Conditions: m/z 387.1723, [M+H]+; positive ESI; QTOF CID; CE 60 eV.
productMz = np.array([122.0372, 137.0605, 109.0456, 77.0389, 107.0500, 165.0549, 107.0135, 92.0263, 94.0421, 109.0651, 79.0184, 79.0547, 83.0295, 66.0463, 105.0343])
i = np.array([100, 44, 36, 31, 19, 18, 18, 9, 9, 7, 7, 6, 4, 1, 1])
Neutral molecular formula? C21H23FN2O4. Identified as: 1-[4-(3,5-dimethoxybenzoyl)piperazin-1-yl]-2-(3-fluorophenyl)ethan-1-one. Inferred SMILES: COc1cc(OC)cc(C(=O)N2CCN(C(=O)Cc3cccc(F)c3)CC2)c1.
